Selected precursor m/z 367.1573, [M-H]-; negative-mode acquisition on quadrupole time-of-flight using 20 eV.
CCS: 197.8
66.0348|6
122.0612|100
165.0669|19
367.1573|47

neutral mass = 368.1649
formula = C20H21FN4O2
smiles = Cc1c(C(C)NC(=O)c2onc3c2CCCC3)cnn1-c1ccc(F)cc1
name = N-{1-[1-(4-fluorophenyl)-5-methyl-1H-pyrazol-4-yl]ethyl}-4,5,6,7-tetrahydro-2,1-benzoxazole-3-carboxamide
